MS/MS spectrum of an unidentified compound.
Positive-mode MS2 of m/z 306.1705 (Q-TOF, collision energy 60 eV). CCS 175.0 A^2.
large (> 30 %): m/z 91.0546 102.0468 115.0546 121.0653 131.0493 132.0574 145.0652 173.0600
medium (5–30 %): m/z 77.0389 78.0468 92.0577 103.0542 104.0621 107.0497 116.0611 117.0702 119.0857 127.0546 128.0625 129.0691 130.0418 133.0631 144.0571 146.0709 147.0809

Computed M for [M+H]+: 306.1705 - 1.0073 = 305.1632
Against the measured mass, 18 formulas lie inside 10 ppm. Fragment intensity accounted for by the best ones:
C17H23NO4 +1.7 ppm, 92%
C15H20FN5O -6.4 ppm, 84%
C17H24ClN3 -8.7 ppm, 73%
Fragment-based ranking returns C17H23NO4; error = +1.7 ppm, RDBE = 7.
Fragment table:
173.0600 C11H9O2+, loss of C6H15NO2
145.0652 C10H9O+, loss of C7H15NO3
132.0574 C9H8O+, loss of C8H16NO3
131.0493 C9H7O+, loss of C8H17NO3
115.0546 C9H7+, loss of C8H17NO4
102.0468 C8H6+, loss of C9H18NO4
91.0546 C7H7+, loss of C10H17NO4; benzyl/tropylium
The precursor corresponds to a C17H23NO4 species with structure CCCCN1C(=O)CCC(C(=O)O)C1c1ccc(OC)cc1.
